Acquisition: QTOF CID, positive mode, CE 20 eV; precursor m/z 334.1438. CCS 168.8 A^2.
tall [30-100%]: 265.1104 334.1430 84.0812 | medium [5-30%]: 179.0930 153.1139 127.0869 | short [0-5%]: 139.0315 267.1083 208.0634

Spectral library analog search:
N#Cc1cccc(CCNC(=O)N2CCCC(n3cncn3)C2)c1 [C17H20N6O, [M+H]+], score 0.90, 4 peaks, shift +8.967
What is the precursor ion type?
[M+H]+
What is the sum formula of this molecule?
C16H20ClN5O
Main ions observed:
265.1104 C14H18ClN2O+; 179.0930 C8H11N4O+; 84.0812 C5H10N+
Deduced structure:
Cc1ccc(Cl)cc1CNC(=O)N1CCCC(n2cncn2)C1
